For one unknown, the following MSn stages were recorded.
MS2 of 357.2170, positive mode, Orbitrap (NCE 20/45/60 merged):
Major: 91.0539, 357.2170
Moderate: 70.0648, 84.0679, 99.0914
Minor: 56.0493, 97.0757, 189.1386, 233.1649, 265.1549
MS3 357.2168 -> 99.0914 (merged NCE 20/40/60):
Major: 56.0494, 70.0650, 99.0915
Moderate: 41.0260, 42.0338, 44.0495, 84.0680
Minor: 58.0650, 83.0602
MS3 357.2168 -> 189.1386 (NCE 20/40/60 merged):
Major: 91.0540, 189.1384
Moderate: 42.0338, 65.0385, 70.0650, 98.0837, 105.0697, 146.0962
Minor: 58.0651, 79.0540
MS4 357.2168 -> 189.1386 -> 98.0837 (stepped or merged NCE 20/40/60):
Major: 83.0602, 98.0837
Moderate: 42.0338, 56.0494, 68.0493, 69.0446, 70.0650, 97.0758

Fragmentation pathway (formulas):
C21H29N2O3+ -(C16H18O3)-> C5H11N2+
C21H29N2O3+ -(C9H12O3)-> C12H17N2+ -(C7H7)-> C5H10N2+
Question: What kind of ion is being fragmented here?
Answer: [M+H]+
Question: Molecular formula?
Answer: C21H28N2O3
Question: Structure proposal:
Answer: COc1cccc(OCC(O)CN2CCN(Cc3ccccc3)CC2)c1
Question: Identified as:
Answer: 1-(4-benzyl-1-piperazinyl)-3-(3-methoxyphenoxy)-2-propanol
